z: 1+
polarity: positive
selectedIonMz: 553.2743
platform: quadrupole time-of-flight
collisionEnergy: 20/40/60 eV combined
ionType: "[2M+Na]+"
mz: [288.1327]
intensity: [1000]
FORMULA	C13H19N3O3
PRECURSOR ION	C26H38N6NaO6+
FRAGMENTS	288.1327 C13H19N3NaO3+
